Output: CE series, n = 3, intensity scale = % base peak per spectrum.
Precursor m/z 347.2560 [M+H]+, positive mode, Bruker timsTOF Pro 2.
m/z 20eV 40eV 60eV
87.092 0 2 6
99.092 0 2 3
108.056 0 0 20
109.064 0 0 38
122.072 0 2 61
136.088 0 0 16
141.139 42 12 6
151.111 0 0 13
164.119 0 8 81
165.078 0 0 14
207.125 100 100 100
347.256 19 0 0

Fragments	207.125 C10H15N4O+, 165.078 C7H9N4O+, 164.119 C9H14N3+, 141.139 C8H17N2+, 136.088 C7H10N3+, 122.072 C6H8N3+, 108.056 C5H6N3+
Formula	C18H30N6O
Smiles	O=C(NCCc1nnc2n1CCCCC2)N1CCN(CC2CC2)CC1
